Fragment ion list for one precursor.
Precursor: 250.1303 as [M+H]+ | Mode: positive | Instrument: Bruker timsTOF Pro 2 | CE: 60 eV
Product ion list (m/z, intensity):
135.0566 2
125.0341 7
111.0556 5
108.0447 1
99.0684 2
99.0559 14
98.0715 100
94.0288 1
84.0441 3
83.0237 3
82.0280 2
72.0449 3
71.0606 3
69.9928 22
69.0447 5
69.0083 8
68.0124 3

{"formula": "C11H15N5O2", "rdbe": "7", "groups": "amide", "smiles": "Cc1nc(C)n(CCC(=O)Nc2cc(C)on2)n1"}
